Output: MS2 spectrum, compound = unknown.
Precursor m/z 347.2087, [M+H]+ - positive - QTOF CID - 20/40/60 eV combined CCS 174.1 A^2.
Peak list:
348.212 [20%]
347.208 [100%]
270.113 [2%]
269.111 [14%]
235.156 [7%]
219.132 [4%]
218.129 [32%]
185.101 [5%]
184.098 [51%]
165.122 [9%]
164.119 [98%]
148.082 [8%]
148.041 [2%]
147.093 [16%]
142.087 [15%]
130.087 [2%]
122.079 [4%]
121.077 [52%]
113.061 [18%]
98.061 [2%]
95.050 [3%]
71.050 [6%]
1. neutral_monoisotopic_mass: 346.2005
2. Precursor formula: C18H27N4O3+
3. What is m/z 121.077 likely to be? C7H9N2+
4. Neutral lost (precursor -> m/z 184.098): C9H13N3
5. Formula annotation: C18H26N4O3
6. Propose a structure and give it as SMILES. O=C(CC1CCCO1)NCCC(=O)N1CCN(c2ccccn2)CC1
